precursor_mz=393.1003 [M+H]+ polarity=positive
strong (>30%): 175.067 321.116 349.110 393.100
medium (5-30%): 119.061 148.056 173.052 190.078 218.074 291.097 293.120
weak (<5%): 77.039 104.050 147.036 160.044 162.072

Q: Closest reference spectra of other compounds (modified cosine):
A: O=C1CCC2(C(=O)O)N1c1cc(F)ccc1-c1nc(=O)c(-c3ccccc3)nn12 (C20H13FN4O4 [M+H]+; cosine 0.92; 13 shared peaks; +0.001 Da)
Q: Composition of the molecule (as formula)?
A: C20H13FN4O4
Q: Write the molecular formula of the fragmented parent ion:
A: C20H14FN4O4+
Q: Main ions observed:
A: 349.110 C19H14FN4O2+, 321.116 C18H14FN4O+, 293.120 C17H14FN4+
Q: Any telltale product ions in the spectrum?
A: 77.039 = phenyl
Q: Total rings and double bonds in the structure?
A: 16
Q: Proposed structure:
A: O=C1CCC2(C(=O)O)N1c1ccc(F)cc1-c1nc(=O)c(-c3ccccc3)nn12
Q: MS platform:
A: Bruker timsTOF Pro 2
Q: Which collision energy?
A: 20/40/60 eV combined
Q: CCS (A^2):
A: 187.2
